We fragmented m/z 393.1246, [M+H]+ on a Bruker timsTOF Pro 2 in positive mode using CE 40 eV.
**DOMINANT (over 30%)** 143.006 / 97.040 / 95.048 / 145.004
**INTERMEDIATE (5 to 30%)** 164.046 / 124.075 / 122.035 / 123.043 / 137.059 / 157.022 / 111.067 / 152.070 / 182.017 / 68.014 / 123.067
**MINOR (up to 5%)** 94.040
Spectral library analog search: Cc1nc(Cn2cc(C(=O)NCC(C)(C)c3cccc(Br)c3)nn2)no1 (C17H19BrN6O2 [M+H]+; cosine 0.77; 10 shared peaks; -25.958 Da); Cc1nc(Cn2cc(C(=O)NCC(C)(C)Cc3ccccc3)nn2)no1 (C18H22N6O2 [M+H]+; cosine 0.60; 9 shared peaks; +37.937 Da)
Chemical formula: C17H18ClFN6O2
Deduce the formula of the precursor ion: C17H19ClFN6O2+
Write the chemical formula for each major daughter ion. 157.022 C8H7ClF+, 122.035 C5H4N3O+, 97.040 C4H5N2O+
Loss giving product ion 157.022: C9H12N6O2
What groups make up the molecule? amide; benzene ring; aryl fluoride; aryl chloride
What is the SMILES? Cc1nc(Cn2cc(C(=O)NCC(C)(C)c3cccc(Cl)c3F)nn2)no1
